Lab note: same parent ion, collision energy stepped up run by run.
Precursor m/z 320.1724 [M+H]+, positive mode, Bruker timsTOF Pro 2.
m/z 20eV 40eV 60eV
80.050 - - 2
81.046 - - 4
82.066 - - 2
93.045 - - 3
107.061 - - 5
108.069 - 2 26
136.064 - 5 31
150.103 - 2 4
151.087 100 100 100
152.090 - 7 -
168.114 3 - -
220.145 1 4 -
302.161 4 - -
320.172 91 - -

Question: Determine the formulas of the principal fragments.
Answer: 151.087 C8H11N2O+, 108.069 C6H8N2+
Question: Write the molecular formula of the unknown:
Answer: C15H21N5O3
Question: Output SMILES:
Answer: CC(C)c1cc(C(=O)NC2COCC2Oc2cn[nH]c2)nn1C
